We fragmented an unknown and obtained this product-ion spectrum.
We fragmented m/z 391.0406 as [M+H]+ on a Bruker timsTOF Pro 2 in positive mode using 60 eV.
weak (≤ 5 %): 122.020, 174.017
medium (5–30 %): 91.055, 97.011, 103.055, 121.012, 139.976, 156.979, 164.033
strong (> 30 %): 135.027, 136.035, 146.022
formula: C15H13F3N2O3S2
groups: amide, pyridine, thiophene, trifluoromethyl
smiles: CC1CC(NC(=O)c2ccc(C(F)(F)F)cn2)c2ccsc2S1(=O)=O
